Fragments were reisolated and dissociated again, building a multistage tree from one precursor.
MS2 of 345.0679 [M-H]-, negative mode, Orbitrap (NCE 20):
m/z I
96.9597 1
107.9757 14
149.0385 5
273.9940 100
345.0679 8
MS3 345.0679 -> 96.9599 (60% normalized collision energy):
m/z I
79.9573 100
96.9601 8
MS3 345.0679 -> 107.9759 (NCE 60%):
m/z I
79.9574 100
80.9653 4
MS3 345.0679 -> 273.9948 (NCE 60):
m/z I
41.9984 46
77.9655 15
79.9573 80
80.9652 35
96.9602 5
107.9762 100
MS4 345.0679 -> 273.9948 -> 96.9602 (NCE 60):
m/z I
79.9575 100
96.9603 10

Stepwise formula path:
C14H18ClN2O4S- -(C4H9N)-> C10H9ClNO4S-
Formula	C14H19ClN2O4S
Smiles	O=C(O)C(CNS(=O)(=O)N1CCCC1)Cc1ccc(Cl)cc1
